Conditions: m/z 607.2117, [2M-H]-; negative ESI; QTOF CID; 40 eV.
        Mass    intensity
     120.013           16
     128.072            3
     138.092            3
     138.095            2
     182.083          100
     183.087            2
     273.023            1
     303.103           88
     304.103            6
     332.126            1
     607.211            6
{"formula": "C12H20N2O5S", "groups": "carboxylic acid; amide; sulfonamide; piperidine", "smiles": "O=C(O)C1CCCN(C(=O)CCN2CCCS2(=O)=O)C1", "name": "1-[3-(1,1-dioxo-1lambda6,2-thiazolidin-2-yl)propanoyl]piperidine-3-carboxylic acid"}
